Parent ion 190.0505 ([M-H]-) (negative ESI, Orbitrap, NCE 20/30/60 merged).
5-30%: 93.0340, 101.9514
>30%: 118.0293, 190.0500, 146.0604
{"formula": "C10H9NO3", "groups": "carboxylic acid; benzene ring", "name": "3-(1,3-benzoxazol-2-yl)propanoic acid", "smiles": "O=C(O)CCc1nc2ccccc2o1"}
